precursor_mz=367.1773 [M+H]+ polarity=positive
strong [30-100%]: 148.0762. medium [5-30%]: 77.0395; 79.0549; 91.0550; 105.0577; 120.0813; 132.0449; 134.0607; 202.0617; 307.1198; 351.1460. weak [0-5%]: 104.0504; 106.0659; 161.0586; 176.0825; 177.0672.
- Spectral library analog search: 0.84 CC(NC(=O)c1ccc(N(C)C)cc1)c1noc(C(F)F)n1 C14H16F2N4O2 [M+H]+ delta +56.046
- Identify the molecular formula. C20H22N4O3
- What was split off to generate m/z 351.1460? CH4
- Proposed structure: CN(C)c1ccc(C(=O)Nc2ccc3oc(N4CCOCC4)nc3c2)cc1
- Identify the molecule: 4-(dimethylamino)-N-[2-(morpholin-4-yl)-1,3-benzoxazol-5-yl]benzamide
- Instrument: Bruker timsTOF Pro 2
- Which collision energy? 60 eV
- CCS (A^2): 201.1
